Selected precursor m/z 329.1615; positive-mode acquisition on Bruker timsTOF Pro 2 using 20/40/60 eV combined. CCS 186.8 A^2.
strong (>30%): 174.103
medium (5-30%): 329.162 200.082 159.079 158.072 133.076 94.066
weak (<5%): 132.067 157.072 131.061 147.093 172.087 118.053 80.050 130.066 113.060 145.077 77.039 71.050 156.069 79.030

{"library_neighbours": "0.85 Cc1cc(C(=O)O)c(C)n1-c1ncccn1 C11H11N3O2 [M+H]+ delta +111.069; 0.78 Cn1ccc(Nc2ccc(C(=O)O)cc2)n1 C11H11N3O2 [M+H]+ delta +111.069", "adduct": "[M+H]+", "formula": "C17H20N4O3", "precursor_ion": "C17H21N4O3+", "fragments": "200.082 C11H10N3O+, 174.103 C10H12N3+, 158.072 C9H8N3+, 133.076 C8H9N2+, 94.066 C6H8N+", "smiles": "Cc1cc(C(=O)NC2CC(C(=O)OC)C2)c(C)n1-c1cnccn1"}
